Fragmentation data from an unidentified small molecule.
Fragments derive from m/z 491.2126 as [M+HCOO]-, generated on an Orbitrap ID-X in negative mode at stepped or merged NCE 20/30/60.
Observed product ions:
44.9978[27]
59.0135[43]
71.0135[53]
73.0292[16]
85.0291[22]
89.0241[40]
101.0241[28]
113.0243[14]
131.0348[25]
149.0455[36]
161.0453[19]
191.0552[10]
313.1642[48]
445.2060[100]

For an [M+HCOO]- ion, the uncharged species has mass 491.2126 - 44.9982 = 446.2144 Da.
Only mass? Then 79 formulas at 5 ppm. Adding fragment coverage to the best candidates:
C15H35N4O9P +0.5 ppm, 100%
C20H29F3N4O4 +0.7 ppm, 100%
C18H26N10O4 +1.2 ppm, 100%
C21H34O10 -1.8 ppm, 100%
Fragment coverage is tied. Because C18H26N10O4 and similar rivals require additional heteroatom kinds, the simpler C21H34O10 is chosen (-1.8 ppm; RDBE 5).
Peak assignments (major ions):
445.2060 C21H33O10-, loss of formic acid from the adduct (CH2O2)
313.1642 C16H25O6-, loss of C6H10O6
149.0455 C5H9O5-, loss of C17H26O7
101.0241 C4H5O3-, loss of C18H30O9
89.0241 C3H5O3-, loss of C19H30O9
71.0135 C3H3O2-, loss of C19H32O10
59.0135 C2H3O2-, loss of C20H32O10; acetate or sugar cross-ring ion
Structural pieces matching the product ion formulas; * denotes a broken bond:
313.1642 *OCC1OC(OCC2=CCC3CC2C3(C)C)C(O)C(O)C1O
149.0455 *OC1OCC(O)C(O)C1O
101.0241 *CC(O)C(O)C(*)O
71.0135 *CC(O)C(*)O
Biosynthetic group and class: Terpenoids / Monoterpenoids / Pinane monoterpenoids
So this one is [(1S,5R)-6,6-Dimethylbicyclo[3.1.1]hept-2-en-2-yl]methyl 6-O-alpha-L-arabinopyranosyl-beta-D-glucopyranoside, C21H34O10, with SMILES C1(OCC2=CCC3CC2C3(C)C)OC(COC2OCC(O)C(O)C2O)C(O)C(O)C1O.
